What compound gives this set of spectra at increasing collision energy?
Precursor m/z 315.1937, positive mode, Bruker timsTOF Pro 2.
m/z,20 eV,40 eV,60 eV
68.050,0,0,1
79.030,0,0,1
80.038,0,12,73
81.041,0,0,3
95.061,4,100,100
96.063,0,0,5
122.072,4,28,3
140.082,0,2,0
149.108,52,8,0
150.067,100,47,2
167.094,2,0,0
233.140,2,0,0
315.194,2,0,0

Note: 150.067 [C7H8N3O+] is the top peak at low CE, replaced by 95.061 [C5H7N2+] once the energy is high.
By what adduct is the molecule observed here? [M+H]+
Molecular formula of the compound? C16H22N6O
In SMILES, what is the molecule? c1(C2CCCCN2C(=O)c2cnc(N(C)C)cn2)cnn(C)c1
